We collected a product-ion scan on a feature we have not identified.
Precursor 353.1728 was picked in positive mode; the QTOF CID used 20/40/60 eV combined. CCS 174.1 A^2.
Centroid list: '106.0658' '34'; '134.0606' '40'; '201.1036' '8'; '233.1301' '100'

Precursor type [M+H]+; M(neutral) = 353.1728 - 1.0073 = 352.1655 Da.
Elemental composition C18H20N6O2 (+2.1 ppm, RDBE 12), picked from 58 formulas within 10 ppm.
The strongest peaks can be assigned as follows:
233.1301 C13H17N2O2+, loss of C5H4N4
201.1036 C12H13N2O+, loss of C6H8N4O
134.0606 C8H8NO+, loss of C10H13N5O
106.0658 C7H8N+, loss of C11H13N5O2
Annotation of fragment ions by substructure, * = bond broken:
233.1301 *C1CC(OC)CN1Cc1ccc(C(N)=O)cc1
201.1036 *C1CC(*)N(Cc2ccc(C(N)=O)cc2)C1
134.0606 *Cc1ccc(C(N)=O)cc1
These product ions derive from COC1CC(c2nnc3cnccn23)N(Cc2ccc(C(N)=O)cc2)C1, molecular formula C18H20N6O2.
This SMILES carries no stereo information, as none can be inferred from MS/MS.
